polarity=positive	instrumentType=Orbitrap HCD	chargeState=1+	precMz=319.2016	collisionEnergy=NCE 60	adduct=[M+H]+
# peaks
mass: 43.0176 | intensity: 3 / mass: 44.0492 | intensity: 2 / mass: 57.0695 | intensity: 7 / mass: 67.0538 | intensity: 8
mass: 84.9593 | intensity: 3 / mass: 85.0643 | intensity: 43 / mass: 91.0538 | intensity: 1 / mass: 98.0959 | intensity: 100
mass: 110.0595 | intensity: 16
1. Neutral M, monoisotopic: 318.1943
2. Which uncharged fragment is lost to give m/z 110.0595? C12H19NO2
3. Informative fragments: 57.0695 = butyl cation
4. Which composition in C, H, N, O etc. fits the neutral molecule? C18H26N2O3
5. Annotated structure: Cc1cnccc1OCC1CCN(C(=O)C2CCCCO2)CC1
